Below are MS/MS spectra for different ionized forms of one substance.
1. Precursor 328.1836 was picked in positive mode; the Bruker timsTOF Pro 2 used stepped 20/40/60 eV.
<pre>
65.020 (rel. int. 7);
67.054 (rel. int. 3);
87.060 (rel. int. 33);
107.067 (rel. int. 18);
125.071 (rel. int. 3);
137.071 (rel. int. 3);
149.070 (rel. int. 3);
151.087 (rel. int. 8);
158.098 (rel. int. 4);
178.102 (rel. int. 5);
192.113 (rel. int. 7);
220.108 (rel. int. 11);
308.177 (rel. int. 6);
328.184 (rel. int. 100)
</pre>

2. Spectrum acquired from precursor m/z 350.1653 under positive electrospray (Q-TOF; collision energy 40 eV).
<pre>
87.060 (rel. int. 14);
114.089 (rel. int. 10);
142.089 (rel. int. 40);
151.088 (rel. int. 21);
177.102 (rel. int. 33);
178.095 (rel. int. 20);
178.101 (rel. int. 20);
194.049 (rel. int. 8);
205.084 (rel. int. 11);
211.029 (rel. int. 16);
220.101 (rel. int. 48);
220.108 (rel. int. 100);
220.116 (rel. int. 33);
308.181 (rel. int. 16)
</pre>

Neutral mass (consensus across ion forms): 327.1763 from 328.1836 as [M+H]+; 327.1761 from 350.1653 as [M+Na]+
Q: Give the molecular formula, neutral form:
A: C16H23F2N3O2
Q: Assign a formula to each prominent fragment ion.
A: from the [M+Na]+ precursor, 220.108 C11H14N3O2+; 177.102 C10H13N2O+; 114.089 C6H12NO+; 87.060 C5H8F+
Q: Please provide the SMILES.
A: COc1ccc(N2CCN(C(=O)C(C)(C)C(C)(F)F)CC2)nc1
